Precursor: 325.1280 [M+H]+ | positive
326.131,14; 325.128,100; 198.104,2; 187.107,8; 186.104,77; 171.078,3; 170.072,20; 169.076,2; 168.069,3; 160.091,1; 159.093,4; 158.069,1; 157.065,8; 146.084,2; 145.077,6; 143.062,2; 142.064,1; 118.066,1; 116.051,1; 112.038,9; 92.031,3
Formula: C15H15F3N4O
Precursor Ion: C15H16F3N4O+
Smiles: Cc1cccc2ncnc(NC3CCN(CC(F)(F)F)C3=O)c12
Instrument: Bruker timsTOF Pro 2
Collision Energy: stepped 20/40/60 eV
Ccs: 169.3
